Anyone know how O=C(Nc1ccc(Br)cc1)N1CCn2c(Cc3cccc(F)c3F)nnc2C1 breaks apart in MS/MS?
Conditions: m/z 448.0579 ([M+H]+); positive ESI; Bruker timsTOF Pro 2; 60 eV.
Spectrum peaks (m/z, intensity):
| m/z | rel. int. |
|---|---|
| 127.0361 | 100 |
| 154.0470 | 55 |
| 208.0688 | 43 |
| 251.1110 | 21 |
| 196.0677 | 9 |
| 169.9614 | 5 |
| 222.0845 | 4 |
| 249.0956 | 4 |
